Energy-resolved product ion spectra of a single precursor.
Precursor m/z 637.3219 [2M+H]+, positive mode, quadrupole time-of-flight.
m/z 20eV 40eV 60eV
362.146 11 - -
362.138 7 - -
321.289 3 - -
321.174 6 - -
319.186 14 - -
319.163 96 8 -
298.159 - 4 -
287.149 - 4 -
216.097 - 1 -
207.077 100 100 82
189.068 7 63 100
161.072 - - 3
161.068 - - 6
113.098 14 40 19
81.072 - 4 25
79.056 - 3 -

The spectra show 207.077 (C10H11N2O3+) as the strongest signal at low energy, with 189.068 (C10H9N2O2+) taking its place at high energy.
Assigned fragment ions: 319.163 C17H23N2O4+; 207.077 C10H11N2O3+; 189.068 C10H9N2O2+; 113.098 C7H13O+; 81.072 C6H9+. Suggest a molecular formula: C17H22N2O4. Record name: 2-methoxycyclohexyl 3-(2-oxoimidazolidin-1-yl)benzoate. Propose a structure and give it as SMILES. COC1CCCCC1OC(=O)c1cccc(N2CCNC2=O)c1.
